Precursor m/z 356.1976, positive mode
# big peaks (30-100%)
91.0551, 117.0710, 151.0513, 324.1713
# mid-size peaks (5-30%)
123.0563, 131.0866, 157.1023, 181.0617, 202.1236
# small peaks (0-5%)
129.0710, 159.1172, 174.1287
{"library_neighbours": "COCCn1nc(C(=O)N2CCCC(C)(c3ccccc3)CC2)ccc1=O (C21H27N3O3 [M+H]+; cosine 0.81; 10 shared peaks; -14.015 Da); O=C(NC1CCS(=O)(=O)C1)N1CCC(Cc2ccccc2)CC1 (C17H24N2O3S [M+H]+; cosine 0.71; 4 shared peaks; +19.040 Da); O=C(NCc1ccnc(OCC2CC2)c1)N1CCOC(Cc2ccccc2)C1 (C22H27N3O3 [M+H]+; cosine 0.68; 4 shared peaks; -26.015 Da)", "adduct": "[M+H]+", "neutral_mass": "355.1896", "candidate_formulas": "C20H25N3O3 (+2.1 ppm), C18H30NO4P (-2.6 ppm), C13H22FN9O2 (+6.4 ppm), C20H28ClF2N (+7.0 ppm), C10H29N9OS2 (-9.4 ppm); 42 CHNOPSFCl formulas within 10 ppm", "formula": "C20H25N3O3", "fragments": "324.1713 C19H22N3O2+; 181.0617 C8H9N2O3+; 151.0513 C7H7N2O2+; 117.0710 C9H9+; 91.0551 C7H7+", "groups": "amide, methoxy, benzene ring, piperidine", "smiles": "COCCn1nc(C(=O)N2CCC(Cc3ccccc3)CC2)ccc1=O", "instrument": "Bruker timsTOF Pro 2", "collision_energy": "40 eV", "ccs": "194.7"}
